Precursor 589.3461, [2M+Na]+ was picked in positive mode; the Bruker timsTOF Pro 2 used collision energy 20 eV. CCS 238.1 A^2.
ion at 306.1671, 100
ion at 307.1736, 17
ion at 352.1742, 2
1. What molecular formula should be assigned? C15H25NO4
2. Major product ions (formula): 306.1671 C15H25NNaO4+
3. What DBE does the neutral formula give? 4
